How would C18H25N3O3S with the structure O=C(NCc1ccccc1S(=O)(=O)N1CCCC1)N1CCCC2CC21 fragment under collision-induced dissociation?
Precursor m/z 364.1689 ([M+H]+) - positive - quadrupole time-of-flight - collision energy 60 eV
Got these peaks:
65.039 | 4 [C5H5+]; 70.065 | 24 [C4H8N+]; 77.039 | 14 [C6H5+]; 79.054 | 49 [C6H7+]; 81.070 | 52 [C6H9+]; 82.029 | 7 [C4H4NO+]; 82.065 | 4 [C5H8N+]; 83.073 | 5 [C5H9N+]; 91.054 | 72 [C7H7+]; 96.081 | 5 [C6H10N+]; 98.096 | 100 [C6H12N+]; 104.062 | 8; 107.049 | 4 [C7H7O+]; 109.011 | 11 [C6H5S+]; 124.076 | 6 [C7H10NO+]; 130.065 | 6; 132.044 | 10 [C8H6NO+]; 158.097 | 4
CCS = 182.4
